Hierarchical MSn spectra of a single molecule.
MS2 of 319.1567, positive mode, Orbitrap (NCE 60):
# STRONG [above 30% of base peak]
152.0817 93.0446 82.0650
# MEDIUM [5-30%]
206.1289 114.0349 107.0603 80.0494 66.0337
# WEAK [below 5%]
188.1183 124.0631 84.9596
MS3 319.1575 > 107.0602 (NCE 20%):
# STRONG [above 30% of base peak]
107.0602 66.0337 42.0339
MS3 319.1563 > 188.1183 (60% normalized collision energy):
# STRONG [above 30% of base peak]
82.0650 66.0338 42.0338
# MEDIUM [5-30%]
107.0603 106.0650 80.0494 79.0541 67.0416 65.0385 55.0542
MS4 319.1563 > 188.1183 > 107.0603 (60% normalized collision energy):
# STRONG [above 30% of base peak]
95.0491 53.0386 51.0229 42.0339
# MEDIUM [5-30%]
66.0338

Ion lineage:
C16H20FN4O2+ -(C10H13FN2O2)-> C6H7N2+
C16H20FN4O2+ -(C5H6FNO2)-> C11H14N3+ -(C5H7N)-> C6H7N2+
1. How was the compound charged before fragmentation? [M+H]+
2. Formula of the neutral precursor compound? C16H19FN4O2
3. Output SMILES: Cc1cc(N2CCC(Oc3ncccc3F)CC2)nc(CO)n1
